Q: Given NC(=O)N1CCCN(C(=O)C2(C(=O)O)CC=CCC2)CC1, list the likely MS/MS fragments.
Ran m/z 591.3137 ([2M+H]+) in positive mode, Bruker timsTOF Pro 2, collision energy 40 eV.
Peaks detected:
≤ 5 %: 101.109 [C5H13N2+],105.034 [C7H5O+],107.049 [C7H7O+],127.087 [C6H11N2O+],191.156 [C12H19N2+],253.153 [C13H21N2O3+]. 5–30 %: 144.115 [C6H14N3O+],250.155 [C13H20N3O2+]. > 30 %: 278.149 [C14H20N3O3+],296.162 [C14H22N3O4+].
Collision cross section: 228.3
